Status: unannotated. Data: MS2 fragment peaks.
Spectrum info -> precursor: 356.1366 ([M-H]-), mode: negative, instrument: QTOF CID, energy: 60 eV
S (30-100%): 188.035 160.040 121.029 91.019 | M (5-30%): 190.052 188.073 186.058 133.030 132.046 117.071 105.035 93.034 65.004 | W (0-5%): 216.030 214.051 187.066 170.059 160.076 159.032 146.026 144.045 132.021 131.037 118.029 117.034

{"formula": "C17H19N5O4", "smiles": "Cn1cnnc1CNC(=O)C1CCCN1C(=O)c1ccc2c(c1)OCO2"}
